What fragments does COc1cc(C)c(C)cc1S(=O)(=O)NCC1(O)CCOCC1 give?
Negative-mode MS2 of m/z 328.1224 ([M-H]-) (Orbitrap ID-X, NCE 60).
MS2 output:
(63.962,0.04) (O2S-)
(77.965,0.08) (NO2S-)
(78.973,0.06) (HNO2S-)
(79.981,0.07) (H2NO2S-)
(135.068,0.57)
(182.027,0.07) (C8H8NO2S-)
(199.042,0.04) (C9H11O3S-)
(214.053,1.00) (C9H12NO3S-)
